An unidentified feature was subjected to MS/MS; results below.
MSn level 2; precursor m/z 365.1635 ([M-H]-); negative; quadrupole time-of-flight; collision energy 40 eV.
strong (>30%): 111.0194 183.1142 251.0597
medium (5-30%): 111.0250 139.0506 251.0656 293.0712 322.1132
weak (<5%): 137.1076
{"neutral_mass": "366.1726", "fragments": "293.0712 C12H13N4O3S-, 251.0597 C10H11N4O2S-, 183.1142 C9H15N2O2-, 139.0506 C6H7N2O2-", "formula": "C17H26N4O3S", "rdbe": "7", "groups": "amide; imide; urea; thiazole", "smiles": "O=C1N(Cc2csc(N(CC)C(C)=O)n2)C(=O)NC1(CCC)CCC", "name": "N-{4-[(2,5-dioxo-4,4-dipropylimidazolidin-1-yl)methyl]-1,3-thiazol-2-yl}-N-ethylacetamide"}
